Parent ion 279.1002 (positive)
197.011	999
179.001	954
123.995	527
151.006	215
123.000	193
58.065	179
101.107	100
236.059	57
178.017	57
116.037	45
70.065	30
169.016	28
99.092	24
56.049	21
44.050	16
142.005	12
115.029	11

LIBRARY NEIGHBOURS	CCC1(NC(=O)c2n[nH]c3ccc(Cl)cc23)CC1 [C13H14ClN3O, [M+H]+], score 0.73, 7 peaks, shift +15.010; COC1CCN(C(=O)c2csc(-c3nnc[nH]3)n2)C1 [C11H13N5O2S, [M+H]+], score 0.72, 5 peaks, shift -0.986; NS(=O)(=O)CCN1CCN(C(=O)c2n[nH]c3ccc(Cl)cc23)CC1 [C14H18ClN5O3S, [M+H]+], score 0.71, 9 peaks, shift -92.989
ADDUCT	[M+H]+
FORMULA	C13H15ClN4O
PRECURSOR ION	C13H16ClN4O+
FRAGMENTS	236.059 C11H11ClN3O+, 179.001 C8H4ClN2O+, 151.006 C7H4ClN2+, 101.107 C5H13N2+, 58.065 C3H8N+
SMILES	[nH]1nc(C(=O)N2CCN(C)CC2)c2cc(Cl)ccc12
INSTRUMENT	Orbitrap ID-X
COLLISION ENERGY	NCE 60%
